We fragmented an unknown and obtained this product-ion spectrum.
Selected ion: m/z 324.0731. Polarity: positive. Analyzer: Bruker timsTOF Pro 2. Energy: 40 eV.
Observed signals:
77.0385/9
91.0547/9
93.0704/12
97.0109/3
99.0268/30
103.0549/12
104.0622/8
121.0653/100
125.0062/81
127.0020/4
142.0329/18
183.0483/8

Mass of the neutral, [M+H]+ basis: 324.0731 - 1.0073 = 323.0658 Da
Formula: C15H17NO3S2, +2.6 ppm, RDBE 8 (one of 71 candidates at 10 ppm).
Observed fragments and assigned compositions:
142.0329 C6H8NOS+, loss of C9H10O2S
125.0062 C6H5OS+, loss of C9H13NO2S
103.0549 C8H7+, loss of C7H11NO3S2
99.0268 C5H7S+, loss of C10H11NO3S
91.0547 C7H7+, loss of C8H11NO3S2; benzyl/tropylium
Likely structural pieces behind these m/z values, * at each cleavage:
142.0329 *NC(=O)c1ccc(C)s1
125.0062 *C(=O)c1ccc(C)s1
103.0549 *c1ccc(C(*)C)cc1
99.0268 *c1ccc(C)s1
Note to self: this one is c1cc(C)sc1C(=O)NC(C)c1ccc(S(C)(=O)=O)cc1, C15H17NO3S2.
